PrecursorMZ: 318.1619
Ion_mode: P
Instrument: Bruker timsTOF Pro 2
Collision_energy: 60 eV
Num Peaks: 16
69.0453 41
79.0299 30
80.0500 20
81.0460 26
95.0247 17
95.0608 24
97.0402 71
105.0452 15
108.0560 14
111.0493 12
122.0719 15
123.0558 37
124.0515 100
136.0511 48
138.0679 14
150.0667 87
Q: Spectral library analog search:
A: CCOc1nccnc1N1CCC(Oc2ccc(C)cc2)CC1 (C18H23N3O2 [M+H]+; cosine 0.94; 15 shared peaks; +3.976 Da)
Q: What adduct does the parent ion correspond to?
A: [M+H]+
Q: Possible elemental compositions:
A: C17H20FN3O2 (+2.1 ppm), C13H26ClF2NO3 (-7.3 ppm), C10H25FN3O5P (+9.6 ppm); 29 CHNOPSFCl formulas within 10 ppm
Q: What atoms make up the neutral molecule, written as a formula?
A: C17H20FN3O2
Q: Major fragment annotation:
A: 150.0667 C7H8N3O+, 123.0558 C6H7N2O+, 97.0402 C4H5N2O+, 95.0608 C5H7N2+, 69.0453 C3H5N2+
Q: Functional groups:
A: benzene ring; piperidine; aryl fluoride
Q: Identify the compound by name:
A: 2-ethoxy-3-[4-(4-fluorophenoxy)piperidin-1-yl]pyrazine
Q: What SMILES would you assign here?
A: c1(OCC)nccnc1N1CCC(Oc2ccc(F)cc2)CC1
